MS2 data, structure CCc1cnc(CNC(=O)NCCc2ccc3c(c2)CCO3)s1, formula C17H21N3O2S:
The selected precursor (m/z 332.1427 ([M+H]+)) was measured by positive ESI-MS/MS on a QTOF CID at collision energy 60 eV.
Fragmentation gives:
{65.0390, 16.2} {91.0549, 8.6} {97.0113, 5.7} {99.0270, 87.1} {101.0229, 5.6} {107.0503, 5.4} {126.0381, 100.0} {147.0813, 14.4}
Ion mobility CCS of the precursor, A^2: 170.3
